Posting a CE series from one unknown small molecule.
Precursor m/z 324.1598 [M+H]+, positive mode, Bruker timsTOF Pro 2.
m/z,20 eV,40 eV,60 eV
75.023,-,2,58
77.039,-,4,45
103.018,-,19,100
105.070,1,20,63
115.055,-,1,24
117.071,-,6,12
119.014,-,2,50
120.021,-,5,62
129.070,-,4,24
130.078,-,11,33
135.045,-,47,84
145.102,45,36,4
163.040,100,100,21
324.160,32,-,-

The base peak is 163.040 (C9H7O3+) when the collision energy is low and 103.018 (C7H3O+) when it is high.
1. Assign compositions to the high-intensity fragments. 163.040 C9H7O3+, 145.102 C11H13+, 135.045 C8H7O2+, 130.078 C10H10+, 129.070 C10H9+, 120.021 C7H4O2+, 119.014 C7H3O2+, 117.071 C9H9+
2. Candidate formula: C20H21NO3
3. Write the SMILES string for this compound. COC(=O)c1ccc(C(=O)NC(c2ccc(C)cc2)C2CC2)cc1
